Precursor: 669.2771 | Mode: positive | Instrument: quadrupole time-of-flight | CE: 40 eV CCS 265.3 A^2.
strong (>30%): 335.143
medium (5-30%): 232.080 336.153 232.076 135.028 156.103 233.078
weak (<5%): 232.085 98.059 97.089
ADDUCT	[2M+H]+
FORMULA	C17H22N2O3S
PRECURSOR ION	C34H45N4O6S2+
FRAGMENTS	232.080 C13H14NOS+, 156.103 C8H14NO2+, 98.059 C5H8NO+
SMILES	C1C(NC(=O)C2CSc3ccccc32)CC1N(CC)CC(=O)O
